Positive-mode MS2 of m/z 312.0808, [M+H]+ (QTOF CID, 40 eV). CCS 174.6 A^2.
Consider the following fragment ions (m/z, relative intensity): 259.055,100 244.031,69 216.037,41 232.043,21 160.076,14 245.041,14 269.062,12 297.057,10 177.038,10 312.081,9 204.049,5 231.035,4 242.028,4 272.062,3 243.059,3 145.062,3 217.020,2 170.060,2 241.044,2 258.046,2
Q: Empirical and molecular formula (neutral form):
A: C16H13N3O2S
Q: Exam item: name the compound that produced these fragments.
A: 3-[6-(4-methoxyphenyl)-4-oxo-3H,4H-thieno[3,2-d]pyrimidin-3-yl]propanenitrile
Q: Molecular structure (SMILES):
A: COc1ccc(-c2cc3ncn(CCC#N)c(=O)c3s2)cc1
